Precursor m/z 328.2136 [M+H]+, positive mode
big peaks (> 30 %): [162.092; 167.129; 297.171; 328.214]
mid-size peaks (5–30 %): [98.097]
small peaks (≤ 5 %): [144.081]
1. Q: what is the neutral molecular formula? C18H25N5O
2. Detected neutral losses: CH5N (methylamine) to 297.171
3. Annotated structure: CNCCc1ccccc1C(=O)N1CCCC(Cn2cncn2)C1
4. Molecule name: methyl[2-(2-{3-[(1H-1,2,4-triazol-1-yl)methyl]piperidine-1-carbonyl}phenyl)ethyl]amine
5. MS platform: Bruker timsTOF Pro 2
6. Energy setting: 20 eV
7. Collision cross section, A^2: 172.6
